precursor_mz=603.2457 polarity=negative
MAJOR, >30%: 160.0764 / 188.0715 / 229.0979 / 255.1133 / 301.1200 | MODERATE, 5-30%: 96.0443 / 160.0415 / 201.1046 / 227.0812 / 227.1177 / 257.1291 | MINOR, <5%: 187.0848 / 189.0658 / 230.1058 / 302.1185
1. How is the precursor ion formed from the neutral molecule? [2M-H]-
2. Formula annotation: C16H18N2O4
3. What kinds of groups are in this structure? carboxylic acid; amide; lactam; benzene ring; pyrrolidine
4. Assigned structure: O=C(O)C1CCCN1C(=O)c1ccc(N2CCCC2=O)cc1
5. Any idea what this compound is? (2R)-1-[4-(2-oxopyrrolidin-1-yl)benzoyl]pyrrolidine-2-carboxylic acid
6. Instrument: Bruker timsTOF Pro 2
7. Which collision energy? 60 eV
8. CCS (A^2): 233.2
